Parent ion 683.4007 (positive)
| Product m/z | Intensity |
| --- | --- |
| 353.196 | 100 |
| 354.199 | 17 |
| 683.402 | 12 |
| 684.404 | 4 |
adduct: [2M+Na]+
neutral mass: 330.2056
formula: C18H26N4O2
fragments: 353.196 C18H26N4NaO2+
instrument: Bruker timsTOF Pro 2
collision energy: 20 eV
ccs: 256.9
